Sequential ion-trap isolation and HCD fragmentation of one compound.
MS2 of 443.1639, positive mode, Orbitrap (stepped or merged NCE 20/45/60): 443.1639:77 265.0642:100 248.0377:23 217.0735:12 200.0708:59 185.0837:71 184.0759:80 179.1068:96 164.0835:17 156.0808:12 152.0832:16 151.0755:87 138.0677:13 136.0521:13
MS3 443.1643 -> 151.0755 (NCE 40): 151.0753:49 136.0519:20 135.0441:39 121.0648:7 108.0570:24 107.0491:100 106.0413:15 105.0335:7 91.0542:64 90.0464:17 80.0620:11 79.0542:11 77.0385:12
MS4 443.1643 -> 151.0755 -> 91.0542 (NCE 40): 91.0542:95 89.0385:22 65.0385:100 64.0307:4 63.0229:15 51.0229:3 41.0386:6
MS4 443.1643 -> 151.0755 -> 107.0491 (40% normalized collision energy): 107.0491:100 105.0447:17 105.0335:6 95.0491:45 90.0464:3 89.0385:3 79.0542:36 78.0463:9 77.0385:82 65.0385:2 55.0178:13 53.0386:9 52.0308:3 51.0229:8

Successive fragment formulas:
C23H27N2O5S+ -(C14H16N2O3S)-> C9H11O2+ -(C2H4O2)-> C7H7+
C23H27N2O5S+ -(C14H16N2O3S)-> C9H11O2+ -(C2H4O)-> C7H7O+
What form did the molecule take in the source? [M+H]+. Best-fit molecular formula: C23H26N2O5S. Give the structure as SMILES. COc1ccc(CC(C)NS(=O)(=O)c2cc3c4c(c2)c(C)cc(=O)n4CC3)cc1OC.
